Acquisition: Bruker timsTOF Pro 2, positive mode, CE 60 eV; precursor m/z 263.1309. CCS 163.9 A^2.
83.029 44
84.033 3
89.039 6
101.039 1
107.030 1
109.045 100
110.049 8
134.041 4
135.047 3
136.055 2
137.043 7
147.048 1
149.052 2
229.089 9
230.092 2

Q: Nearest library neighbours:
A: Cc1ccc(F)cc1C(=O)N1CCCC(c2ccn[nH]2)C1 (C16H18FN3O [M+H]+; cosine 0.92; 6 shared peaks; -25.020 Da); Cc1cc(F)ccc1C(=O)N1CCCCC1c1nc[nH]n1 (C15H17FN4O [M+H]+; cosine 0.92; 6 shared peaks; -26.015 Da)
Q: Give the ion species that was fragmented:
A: [M+H]+
Q: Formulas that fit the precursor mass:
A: C5H17ClF2N8 (+1.3 ppm), C13H15FN4O (+2.4 ppm), C7H17F3N4O3 (-6.3 ppm), C14H24Cl2 (-7.2 ppm); 15 CHNOPSFCl formulas within 10 ppm
Q: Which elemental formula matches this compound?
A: C13H15FN4O
Q: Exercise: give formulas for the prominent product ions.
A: 229.089 C12H10FN4+, 109.045 C7H6F+, 89.039 C7H5+
Q: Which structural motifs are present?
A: amide; benzene ring; aryl fluoride
Q: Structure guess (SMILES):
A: [nH]1c(NC(=O)c2cc(F)ccc2C)nnc1C(C)C
